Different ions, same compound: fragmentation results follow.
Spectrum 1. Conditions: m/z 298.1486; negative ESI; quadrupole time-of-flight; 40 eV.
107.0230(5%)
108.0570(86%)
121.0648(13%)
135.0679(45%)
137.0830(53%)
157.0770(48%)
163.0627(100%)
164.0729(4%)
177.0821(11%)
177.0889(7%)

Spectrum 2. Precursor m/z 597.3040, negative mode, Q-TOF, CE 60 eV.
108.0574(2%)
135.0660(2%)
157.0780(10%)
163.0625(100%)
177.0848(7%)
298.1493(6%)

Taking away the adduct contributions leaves 299.1559 from 298.1486 as [M-H]-; 299.1556 from 597.3040 as [2M-H]-.
{"formula": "C13H19F2N5O", "fragments": "from the [M-H]- precursor, 163.0627 C7H7N4O-, 137.0830 C6H9N4-, 135.0679 C6H7N4-, 108.0570 C5H6N3-", "smiles": "CC1CN(C(=O)NCc2nc(C3CC3)n[nH]2)CCC1(F)F"}
